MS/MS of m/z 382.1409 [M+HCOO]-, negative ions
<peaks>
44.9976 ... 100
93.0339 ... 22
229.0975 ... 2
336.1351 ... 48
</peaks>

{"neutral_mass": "337.1426", "candidate_formulas": "C19H19N3O3 (+0.2 ppm), C11H23N5O5S (+2.1 ppm), C17H24NO4P (-4.7 ppm); 25 CHNOPSFCl formulas within 5 ppm", "formula": "C19H19N3O3", "fragments": "336.1351 C19H18N3O3-, 93.0339 C6H5O-", "neutral_losses": "CH2O2 (formic acid from the adduct) to 336.1351", "smiles": "Cc1noc(C)c1CC(=O)NCc1cccnc1Oc1ccccc1", "name": "2-(3,5-DIMETHYL-1,2-OXAZOL-4-YL)-N-[(2-PHENOXYPYRIDIN-3-YL)METHYL]ACETAMIDE", "instrument": "Orbitrap ID-X", "collision_energy": "NCE 15%"}
